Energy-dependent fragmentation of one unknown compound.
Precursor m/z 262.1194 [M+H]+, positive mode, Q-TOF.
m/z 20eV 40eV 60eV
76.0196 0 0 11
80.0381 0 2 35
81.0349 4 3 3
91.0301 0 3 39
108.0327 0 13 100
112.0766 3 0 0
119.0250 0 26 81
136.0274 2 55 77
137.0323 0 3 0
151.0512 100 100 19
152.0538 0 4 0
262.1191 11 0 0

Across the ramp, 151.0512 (C7H7N2O2+) is the base peak at the low end and 108.0327 (C5H4N2O+) at the high end.
Fragment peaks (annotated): 151.0512 C7H7N2O2+, 136.0274 C6H4N2O2+, 119.0250 C6H3N2O+, 108.0327 C5H4N2O+, 91.0301 C5H3N2+, 80.0381 C4H4N2+, 76.0196 C5H2N+
Formula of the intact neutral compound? C13H15N3O3
Canonical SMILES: COc1ccc(NC(=O)N(C)Cc2ccco2)cn1
